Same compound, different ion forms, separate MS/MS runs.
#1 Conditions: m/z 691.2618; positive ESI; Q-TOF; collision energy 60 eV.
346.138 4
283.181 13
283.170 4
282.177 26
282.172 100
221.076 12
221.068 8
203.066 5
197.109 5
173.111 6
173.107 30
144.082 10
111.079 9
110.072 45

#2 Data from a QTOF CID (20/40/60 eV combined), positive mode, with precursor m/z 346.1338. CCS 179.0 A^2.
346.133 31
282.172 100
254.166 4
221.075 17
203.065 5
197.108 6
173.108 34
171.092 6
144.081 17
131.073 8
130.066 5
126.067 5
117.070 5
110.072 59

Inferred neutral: 345.1273 from 691.2618 as [2M+H]+; 345.1265 from 346.1338 as [M+H]+
1. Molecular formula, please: C16H19N5O2S
2. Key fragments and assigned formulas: from the [M+H]+ precursor, 221.075 C11H13N2OS+, 203.065 C11H11N2S+, 173.108 C11H13N2+, 171.092 C11H11N2+, 110.072 C5H8N3+
3. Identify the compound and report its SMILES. Cc1ccc(C)c(-n2ccnc2S(=O)(=O)Cc2nnc(C)n2C)c1
